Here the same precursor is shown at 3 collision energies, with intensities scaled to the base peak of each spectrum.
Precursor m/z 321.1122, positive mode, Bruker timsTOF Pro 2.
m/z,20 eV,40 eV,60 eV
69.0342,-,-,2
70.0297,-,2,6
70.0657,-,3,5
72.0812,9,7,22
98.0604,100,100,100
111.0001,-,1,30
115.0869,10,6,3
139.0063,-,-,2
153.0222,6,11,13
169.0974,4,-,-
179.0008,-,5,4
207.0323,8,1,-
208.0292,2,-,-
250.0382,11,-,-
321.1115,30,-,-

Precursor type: [M+H]+. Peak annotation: 250.0382 C11H9ClN3O2+; 153.0222 C7H6ClN2+; 111.0001 C6H4Cl+; 98.0604 C5H8NO+; 72.0812 C4H10N+. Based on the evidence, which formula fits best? C15H17ClN4O2. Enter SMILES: O=C(NCCc1nc(-c2cccc(Cl)c2)no1)N1CCCC1. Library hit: N-{2-[3-(3-chlorophenyl)-1,2,4-oxadiazol-5-yl]ethyl}pyrrolidine-1-carboxamide.
